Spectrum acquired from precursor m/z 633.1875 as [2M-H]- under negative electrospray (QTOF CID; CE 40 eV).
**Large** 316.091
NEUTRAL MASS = 317.0976
FORMULA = C16H13F2N3O2
